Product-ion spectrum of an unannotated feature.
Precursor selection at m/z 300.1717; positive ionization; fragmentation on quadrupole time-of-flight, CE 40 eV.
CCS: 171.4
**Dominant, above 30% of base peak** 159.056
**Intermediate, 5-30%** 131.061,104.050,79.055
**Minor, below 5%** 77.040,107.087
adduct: [M+H]+
neutral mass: 299.1634
precursor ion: C17H22N3O2+
fragments: 159.056 C9H7N2O+; 131.061 C8H7N2+; 104.050 C7H6N+
diagnostic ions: 77.040 = phenyl
formula: C17H21N3O2
rdbe: 9
groups: amide; alcohol; benzene ring; pyrrolidine; pyrazole
smiles: c1c(C)cc2c[nH]nc2c1C(=O)N1CCC(O)C12CCCC2
